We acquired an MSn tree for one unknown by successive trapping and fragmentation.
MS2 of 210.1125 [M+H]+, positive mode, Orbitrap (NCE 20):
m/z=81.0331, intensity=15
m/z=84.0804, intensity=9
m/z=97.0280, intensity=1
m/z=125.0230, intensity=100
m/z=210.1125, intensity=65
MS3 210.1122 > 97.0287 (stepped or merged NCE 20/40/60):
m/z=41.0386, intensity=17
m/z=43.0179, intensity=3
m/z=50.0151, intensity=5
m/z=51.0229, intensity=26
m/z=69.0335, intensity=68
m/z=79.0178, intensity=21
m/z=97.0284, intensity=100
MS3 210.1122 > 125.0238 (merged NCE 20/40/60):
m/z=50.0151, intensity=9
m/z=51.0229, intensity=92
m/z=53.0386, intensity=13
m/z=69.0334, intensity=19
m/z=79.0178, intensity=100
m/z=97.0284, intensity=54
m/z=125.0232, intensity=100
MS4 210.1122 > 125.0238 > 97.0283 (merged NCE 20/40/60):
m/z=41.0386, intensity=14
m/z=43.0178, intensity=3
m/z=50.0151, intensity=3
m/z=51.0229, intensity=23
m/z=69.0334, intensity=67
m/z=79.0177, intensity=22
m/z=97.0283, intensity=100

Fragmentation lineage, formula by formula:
C11H16NO3+ -(C6H11NO)-> C5H5O2+
C11H16NO3+ -(C5H11N)-> C6H5O3+ -(CO)-> C5H5O2+
{"formula": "C11H15NO3", "smiles": "O=C(O)c1ccc(CN2CCCCC2)o1"}
